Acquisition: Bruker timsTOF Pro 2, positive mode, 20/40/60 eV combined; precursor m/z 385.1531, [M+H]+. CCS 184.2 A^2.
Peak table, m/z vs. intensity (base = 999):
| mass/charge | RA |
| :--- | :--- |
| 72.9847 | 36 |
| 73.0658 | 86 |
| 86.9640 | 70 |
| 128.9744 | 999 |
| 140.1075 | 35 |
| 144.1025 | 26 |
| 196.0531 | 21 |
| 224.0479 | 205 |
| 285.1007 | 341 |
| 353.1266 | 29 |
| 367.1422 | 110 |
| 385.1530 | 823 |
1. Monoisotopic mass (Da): 384.1452
2. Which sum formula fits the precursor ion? C18H26ClN2O5+
3. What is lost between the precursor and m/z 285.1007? C5H8O2
4. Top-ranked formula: C18H25ClN2O5
5. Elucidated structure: CCC(OC)C(=O)N1CCOC2(CCN(C(=O)c3ccoc3Cl)CC2)C1
6. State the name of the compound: 1-[9-(2-chlorofuran-3-carbonyl)-1-oxa-4,9-diazaspiro[5.5]undecan-4-yl]-2-methoxybutan-1-one
